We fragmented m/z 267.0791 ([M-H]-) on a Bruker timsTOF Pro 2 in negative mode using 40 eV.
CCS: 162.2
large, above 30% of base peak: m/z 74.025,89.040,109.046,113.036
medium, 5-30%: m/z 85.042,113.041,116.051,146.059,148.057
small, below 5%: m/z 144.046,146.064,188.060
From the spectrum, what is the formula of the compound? C12H13FN2O4
Elucidated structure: Cc1ccc(F)c(C(=O)NCC(=O)NCC(=O)O)c1
